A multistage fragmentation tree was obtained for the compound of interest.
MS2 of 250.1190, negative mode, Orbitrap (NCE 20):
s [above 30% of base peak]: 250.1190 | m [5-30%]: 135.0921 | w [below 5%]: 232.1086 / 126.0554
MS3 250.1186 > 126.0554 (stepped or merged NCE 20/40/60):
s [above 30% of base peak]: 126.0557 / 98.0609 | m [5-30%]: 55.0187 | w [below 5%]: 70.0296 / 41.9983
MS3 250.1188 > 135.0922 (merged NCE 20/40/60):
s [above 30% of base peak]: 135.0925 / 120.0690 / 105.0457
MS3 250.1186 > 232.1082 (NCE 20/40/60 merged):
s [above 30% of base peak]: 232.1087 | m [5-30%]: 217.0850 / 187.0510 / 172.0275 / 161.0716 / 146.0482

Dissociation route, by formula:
C12H16N3O3- -(C6H8N2O)-> C6H8NO2-
C12H16N3O3- -(C4H5NO3)-> C8H11N2-
C12H16N3O3- -(H2O)-> C12H14N3O2-
{"adduct": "[M-H]-", "formula": "C12H17N3O3", "smiles": "CCN1C(=O)CC(C(=O)O)C1c1cnn(C)c1C"}
